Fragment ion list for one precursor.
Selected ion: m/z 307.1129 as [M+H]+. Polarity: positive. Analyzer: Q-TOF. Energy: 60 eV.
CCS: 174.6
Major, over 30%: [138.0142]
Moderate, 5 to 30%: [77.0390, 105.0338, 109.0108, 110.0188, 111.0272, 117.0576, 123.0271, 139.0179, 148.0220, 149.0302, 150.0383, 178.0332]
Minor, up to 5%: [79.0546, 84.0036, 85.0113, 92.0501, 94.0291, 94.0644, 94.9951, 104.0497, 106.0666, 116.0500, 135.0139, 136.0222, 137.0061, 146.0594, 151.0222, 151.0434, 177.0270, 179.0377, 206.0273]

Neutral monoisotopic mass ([M+H]+): 307.1129 - 1.0073 = 306.1056 Da
With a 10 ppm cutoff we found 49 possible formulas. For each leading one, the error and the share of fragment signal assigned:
C10H13F3N6O2 +1.4 ppm, 90%
C12H19FN2O4S +2.2 ppm, 86%
C8H18N8OS2 +3.7 ppm, 82%
C15H18N2O3S +5.9 ppm, 97%
C10H16F2N6OS -5.9 ppm, 97%
Rather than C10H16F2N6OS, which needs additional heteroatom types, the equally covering C15H18N2O3S is selected (+5.9 ppm, RDBE 8).
So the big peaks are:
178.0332 C9H8NOS+, loss of C6H11NO2
150.0383 C8H8NS+, loss of C7H11NO3
149.0302 C8H7NS+, loss of C7H12NO3
148.0220 C8H6NS+, loss of C7H13NO3
106.0666 C7H8N+, loss of C8H11NO3S
Solution: 2-[4-(furan-2-yl)-5-methyl-1,3-thiazol-2-yl]-N-[(oxolan-2-yl)methyl]acetamide (C15H18N2O3S), SMILES Cc1sc(CC(=O)NCC2CCCO2)nc1-c1ccco1.
Heads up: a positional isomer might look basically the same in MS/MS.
